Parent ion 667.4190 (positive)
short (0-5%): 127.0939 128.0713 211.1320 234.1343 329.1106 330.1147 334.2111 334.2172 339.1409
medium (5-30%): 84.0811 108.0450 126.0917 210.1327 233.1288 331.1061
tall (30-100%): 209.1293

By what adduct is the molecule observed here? [2M+H]+. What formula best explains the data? C18H27N3O3. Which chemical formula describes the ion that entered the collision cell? C36H55N6O6+. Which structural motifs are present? amide; methoxy; piperidine; pyrrolidine. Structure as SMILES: COC1CCN(C(=O)c2ccc(C3CCCCN3C(C)=O)n2C)C1. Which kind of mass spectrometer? Bruker timsTOF Pro 2. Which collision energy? 40 eV. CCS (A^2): 254.6.
